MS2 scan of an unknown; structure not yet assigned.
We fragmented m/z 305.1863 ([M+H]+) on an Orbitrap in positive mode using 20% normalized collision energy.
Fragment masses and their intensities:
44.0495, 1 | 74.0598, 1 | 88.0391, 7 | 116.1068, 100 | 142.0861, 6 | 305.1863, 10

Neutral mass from [M+H]+: 305.1863 - 1.0073 = 304.1790 Da.
A 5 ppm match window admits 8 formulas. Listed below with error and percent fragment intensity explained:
C17H24N2O3 +1.1 ppm, 100%
C14H25FN2O4 -2.7 ppm, 100%
C11H25N6O2P +4.5 ppm, 100%
Tie-break: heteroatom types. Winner C17H24N2O3 (+1.1 ppm, RDBE 7); runner-up C14H25FN2O4 needs more element kinds.
Consistent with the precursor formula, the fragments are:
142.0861 C7H12NO2+, loss of C10H13NO
116.1068 C6H14NO+, loss of C11H11NO2
88.0391 C3H6NO2+, loss of C14H19NO
Fragment-to-structure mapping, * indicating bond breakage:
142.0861 *C(=O)N1CCOCCC1C
116.1068 *N1CCOCCC1C
Note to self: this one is CC1CCOCCN1C(=O)Nc1cccc2c1OC(C)(C)C2, C17H24N2O3.
